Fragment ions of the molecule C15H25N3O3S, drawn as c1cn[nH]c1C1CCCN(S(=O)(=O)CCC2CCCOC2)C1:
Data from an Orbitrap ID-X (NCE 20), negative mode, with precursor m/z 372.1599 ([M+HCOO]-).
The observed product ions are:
44.9977 86
150.1031 8 C8H12N3-
326.1536 100 C15H24N3O3S-
